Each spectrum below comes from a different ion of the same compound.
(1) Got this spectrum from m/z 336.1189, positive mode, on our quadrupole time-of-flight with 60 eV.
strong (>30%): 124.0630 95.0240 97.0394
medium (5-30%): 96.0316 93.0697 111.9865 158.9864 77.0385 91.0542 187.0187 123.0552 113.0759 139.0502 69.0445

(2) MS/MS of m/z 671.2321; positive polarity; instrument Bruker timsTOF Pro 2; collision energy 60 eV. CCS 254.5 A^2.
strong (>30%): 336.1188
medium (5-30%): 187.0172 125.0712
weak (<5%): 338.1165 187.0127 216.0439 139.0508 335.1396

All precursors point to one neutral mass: 335.1116 from 336.1189 as [M+H]+, 335.1124 from 671.2321 as [2M+H]+.
Based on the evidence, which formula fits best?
C13H19F2N3O3S
What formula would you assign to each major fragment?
from the [2M+H]+ precursor, 336.1188 C13H20F2N3O3S+, 187.0172 C6H7N2O3S+, 125.0712 C6H9N2O+
SMILES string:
C1CCC(CNS(=O)(=O)c2cnn3c2OCCC3)C(F)(F)C1
